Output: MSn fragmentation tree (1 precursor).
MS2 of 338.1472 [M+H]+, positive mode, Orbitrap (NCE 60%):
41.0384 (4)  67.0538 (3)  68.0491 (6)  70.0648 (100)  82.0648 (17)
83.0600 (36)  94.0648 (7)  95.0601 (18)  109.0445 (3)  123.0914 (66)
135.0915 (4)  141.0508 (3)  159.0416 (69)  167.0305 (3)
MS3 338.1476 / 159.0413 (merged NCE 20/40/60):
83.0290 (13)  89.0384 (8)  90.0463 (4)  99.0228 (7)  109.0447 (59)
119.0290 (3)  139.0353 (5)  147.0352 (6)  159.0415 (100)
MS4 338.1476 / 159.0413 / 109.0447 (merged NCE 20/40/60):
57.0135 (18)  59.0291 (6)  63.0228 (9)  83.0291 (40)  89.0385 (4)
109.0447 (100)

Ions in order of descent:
C17H19F3N3O+, minus C9H13N3O gives C8H6F3+, minus CF2 gives C7H6F+
Formula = C17H18F3N3O
Smiles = Cc1nccn1CC1CN(C(=O)Cc2cccc(C(F)(F)F)c2)C1
Name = 1-{3-[(2-methyl-1H-imidazol-1-yl)methyl]azetidin-1-yl}-2-[3-(trifluoromethyl)phenyl]ethan-1-one
